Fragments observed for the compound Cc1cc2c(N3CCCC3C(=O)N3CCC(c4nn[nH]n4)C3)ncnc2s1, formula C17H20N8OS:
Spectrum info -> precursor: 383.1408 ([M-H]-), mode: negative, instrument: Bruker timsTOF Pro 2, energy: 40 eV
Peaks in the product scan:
138.0795=32 C5H8N5-, 143.0624=6, 149.0136=5, 149.0192=11 C7H5N2S-, 150.0970=4, 158.0685=3, 164.0280=9 C7H6N3S-, 164.0309=3, 175.0215=32, 188.0295=3 C9H6N3S-, 190.0446=41 C9H8N3S-, 210.0656=4, 216.0234=100 C10H6N3OS-, 216.0589=32 C11H10N3S-, 244.0561=72 C12H10N3OS-, 383.1432=30 C17H19N8OS-
